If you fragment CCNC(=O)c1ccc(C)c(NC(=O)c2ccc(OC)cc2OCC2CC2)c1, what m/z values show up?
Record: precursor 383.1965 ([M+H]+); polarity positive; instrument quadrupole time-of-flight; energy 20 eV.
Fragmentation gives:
>30%: [284.092 329.150]
5-30%: [151.039 179.118 205.091 233.166 338.140 383.198]
CCS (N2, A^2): 200.0
